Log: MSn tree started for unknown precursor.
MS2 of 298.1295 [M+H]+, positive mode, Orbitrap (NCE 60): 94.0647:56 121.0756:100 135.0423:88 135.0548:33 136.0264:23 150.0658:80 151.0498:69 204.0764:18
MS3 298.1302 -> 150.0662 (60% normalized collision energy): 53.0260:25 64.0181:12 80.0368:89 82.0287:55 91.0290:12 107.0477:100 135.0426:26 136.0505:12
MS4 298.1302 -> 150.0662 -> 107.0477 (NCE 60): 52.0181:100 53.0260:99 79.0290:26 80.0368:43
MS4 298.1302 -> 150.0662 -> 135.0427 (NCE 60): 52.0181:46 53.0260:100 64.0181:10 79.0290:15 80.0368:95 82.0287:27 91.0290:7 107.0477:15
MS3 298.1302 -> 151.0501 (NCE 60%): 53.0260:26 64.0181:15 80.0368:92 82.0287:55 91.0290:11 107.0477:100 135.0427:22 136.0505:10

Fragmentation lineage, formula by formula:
C15H16N5O2+ -(C8H8N2O)-> C7H8N3O+ -(C2H3O)-> C5H5N3+
C15H16N5O2+ -(C8H8N2O)-> C7H8N3O+ -(CH3)-> C6H5N3O+
Identify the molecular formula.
C15H15N5O2
Connectivity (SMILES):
COc1ccc(-c2noc(C3CCc4[nH]ncc4C3)n2)cn1
